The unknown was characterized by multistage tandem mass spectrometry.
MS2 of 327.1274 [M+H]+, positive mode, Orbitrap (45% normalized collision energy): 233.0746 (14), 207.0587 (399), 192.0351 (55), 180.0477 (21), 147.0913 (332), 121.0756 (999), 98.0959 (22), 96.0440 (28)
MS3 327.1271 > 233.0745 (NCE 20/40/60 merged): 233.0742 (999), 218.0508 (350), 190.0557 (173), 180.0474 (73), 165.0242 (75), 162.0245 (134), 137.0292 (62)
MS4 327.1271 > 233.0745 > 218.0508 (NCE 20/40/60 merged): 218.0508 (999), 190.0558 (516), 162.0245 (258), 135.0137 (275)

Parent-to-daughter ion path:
C17H19N4OS+ -(C5H6N2)-> C12H13N2OS+ -(CH3)-> C11H10N2OS+
{"formula": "C17H18N4OS", "smiles": "O(C)c1ccc2sc(N3CCN(c4ccccn4)CC3)nc2c1", "name": "5-methoxy-2-[4-(pyridin-2-yl)piperazin-1-yl]-1,3-benzothiazole"}
